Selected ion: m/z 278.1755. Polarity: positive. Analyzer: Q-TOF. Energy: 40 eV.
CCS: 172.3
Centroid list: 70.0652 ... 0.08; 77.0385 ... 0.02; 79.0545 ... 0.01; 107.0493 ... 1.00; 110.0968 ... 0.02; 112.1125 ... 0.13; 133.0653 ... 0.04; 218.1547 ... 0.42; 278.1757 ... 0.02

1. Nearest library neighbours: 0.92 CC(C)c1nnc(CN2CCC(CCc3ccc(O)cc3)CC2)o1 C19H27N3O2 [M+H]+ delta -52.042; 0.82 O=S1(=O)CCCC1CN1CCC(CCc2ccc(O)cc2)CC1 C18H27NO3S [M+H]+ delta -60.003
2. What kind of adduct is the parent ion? [M+H]+
3. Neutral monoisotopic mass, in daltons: 277.1678
4. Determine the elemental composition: C16H23NO3
5. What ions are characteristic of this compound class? 107.0493 = hydroxybenzyl; 77.0385 = phenyl
6. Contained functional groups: carboxylic acid, phenol, tertiary amine, benzene ring, piperidine
7. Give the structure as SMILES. C1(CCc2ccc(O)cc2)CCN(CCC(=O)O)CC1
